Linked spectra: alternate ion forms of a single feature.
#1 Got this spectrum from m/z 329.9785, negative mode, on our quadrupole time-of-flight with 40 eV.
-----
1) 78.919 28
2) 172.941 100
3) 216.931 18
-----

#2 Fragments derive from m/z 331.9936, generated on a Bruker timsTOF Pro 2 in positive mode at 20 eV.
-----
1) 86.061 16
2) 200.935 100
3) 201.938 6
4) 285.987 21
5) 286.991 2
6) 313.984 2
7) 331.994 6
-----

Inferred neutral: 330.9858 from 329.9785 as [M-H]-, 330.9863 from 331.9936 as [M+H]+
Which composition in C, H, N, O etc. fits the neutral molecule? C12H11BrFNO4. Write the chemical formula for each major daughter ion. from the [M+H]+ precursor, 285.987 C11H10BrFNO2+; 200.935 C7H3BrFO+; 86.061 C4H8NO+. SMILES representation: O=C(O)C1COCCN1C(=O)c1ccc(Br)c(F)c1.
